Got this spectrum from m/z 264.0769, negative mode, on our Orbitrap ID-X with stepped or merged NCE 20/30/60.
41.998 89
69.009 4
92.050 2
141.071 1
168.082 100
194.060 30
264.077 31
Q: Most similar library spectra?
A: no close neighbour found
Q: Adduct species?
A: [M-H]-
Q: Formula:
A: C15H11N3O2
Q: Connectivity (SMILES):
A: N#CC(=NO)C(=O)Nc1ccc(-c2ccccc2)cc1
Q: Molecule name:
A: DHODH-IN-11
